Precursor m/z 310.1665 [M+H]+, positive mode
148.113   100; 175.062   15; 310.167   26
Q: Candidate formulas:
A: C9H21ClFN9 (-0.1 ppm), C17H19N5O (+0.9 ppm), C14H28FNOS2 (-1.3 ppm), C11H24ClN5O3 (+7.9 ppm), C12H25FN3O3P (-8.2 ppm); 20 CHNOPSFCl formulas within 10 ppm
Q: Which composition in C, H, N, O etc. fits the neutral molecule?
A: C17H19N5O
Q: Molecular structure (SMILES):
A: CCN(C)c1ccccc1CNC(=O)c1nccn2ccnc12
Q: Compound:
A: N-({2-[ethyl(methyl)amino]phenyl}methyl)imidazo[1,2-a]pyrazine-8-carboxamide
Q: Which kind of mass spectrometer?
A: Bruker timsTOF Pro 2
Q: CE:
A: 20 eV
Q: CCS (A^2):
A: 172.7
